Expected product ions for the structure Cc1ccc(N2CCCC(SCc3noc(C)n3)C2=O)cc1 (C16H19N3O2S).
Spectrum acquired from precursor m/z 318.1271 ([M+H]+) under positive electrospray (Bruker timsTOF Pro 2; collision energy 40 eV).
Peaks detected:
strong (>30%): 120.0814 [C8H10N+] 158.0972 [C11H12N+] 160.1127 [C11H14N+] 188.1080 [C12H14NO+] 192.0851 [C11H14NS+]
medium (5-30%): 85.0109 [C4H5S+] 99.0554 [C4H7N2O+] 107.0734 [C7H9N+] 108.0810 [C7H10N+] 118.0660 [C8H8N+] 143.0738 [C10H9N+] 144.0811 [C10H10N+] 146.0969 [C10H12N+] 174.0923 [C11H12NO+] 194.0816 220.0800 [C12H14NOS+]
Ion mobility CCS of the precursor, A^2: 172.7
